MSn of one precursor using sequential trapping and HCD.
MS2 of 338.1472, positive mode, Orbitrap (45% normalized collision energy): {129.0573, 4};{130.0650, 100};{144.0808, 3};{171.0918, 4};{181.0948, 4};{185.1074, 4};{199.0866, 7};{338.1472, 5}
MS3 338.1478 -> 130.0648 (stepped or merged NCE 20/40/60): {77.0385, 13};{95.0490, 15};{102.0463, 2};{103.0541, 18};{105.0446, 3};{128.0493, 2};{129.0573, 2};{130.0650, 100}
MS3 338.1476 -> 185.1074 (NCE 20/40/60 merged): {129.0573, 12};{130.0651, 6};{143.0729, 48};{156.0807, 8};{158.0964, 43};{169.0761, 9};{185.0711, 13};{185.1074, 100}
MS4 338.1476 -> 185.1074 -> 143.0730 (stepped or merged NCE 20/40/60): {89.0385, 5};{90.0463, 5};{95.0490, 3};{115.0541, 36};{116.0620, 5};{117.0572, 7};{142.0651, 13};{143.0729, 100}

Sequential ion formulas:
C17H19F3N3O+ -(C8H11F3N2O)-> C9H8N+
C17H19F3N3O+ -(C5H6F3NO)-> C12H13N2+ -(C2H4N)-> C10H9N+
Q: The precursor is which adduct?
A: [M+H]+
Q: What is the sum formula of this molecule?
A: C17H18F3N3O
Q: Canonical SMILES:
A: CC1CN(C(=O)c2ccnc3ccccc23)CCN1CC(F)(F)F
